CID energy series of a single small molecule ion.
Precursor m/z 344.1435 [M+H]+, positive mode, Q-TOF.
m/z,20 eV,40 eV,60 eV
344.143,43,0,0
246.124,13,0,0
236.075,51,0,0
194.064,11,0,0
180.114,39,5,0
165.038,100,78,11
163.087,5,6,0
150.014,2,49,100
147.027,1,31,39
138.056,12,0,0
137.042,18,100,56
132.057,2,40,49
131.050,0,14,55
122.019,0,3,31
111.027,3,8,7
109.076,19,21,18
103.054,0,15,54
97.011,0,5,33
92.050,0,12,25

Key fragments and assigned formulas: 246.124 C13H16N3O2+; 236.075 C12H14NO2S+; 194.064 C10H12NOS+; 180.114 C9H14N3O+; 165.038 C9H9OS+; 147.027 C9H7S+; 138.056 C7H8NO2+; 137.042 C8H9S+
What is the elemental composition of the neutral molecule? C18H21N3O2S
Report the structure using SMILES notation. Cc1ccc(C2CC2C(=O)NCCC(=O)NCc2cccnc2)s1
Identify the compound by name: 3-{[2-(5-methylthiophen-2-yl)cyclopropyl]formamido}-N-[(pyridin-3-yl)methyl]propanamide
